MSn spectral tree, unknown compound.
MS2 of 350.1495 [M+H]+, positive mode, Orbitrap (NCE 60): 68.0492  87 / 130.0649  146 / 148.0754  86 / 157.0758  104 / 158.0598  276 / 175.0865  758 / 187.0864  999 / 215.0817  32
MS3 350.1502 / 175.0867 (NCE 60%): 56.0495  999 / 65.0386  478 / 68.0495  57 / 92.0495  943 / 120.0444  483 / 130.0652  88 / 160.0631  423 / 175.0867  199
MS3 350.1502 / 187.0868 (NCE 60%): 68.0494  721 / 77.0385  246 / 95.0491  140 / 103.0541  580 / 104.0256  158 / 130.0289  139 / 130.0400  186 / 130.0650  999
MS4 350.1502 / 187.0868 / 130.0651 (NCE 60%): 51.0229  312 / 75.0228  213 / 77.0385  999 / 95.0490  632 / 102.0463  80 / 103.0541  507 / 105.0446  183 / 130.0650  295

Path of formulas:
C20H20N3O3+, minus C10H9NO2 gives C10H11N2O+
C20H20N3O3+, minus C9H9NO2 gives C11H11N2O+, minus C2H3NO gives C9H8N+
Provide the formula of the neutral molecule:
C20H19N3O3
Structure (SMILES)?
CCc1nc(OCC(=O)Nc2cccc(C(C)=O)c2)c2ccccc2n1
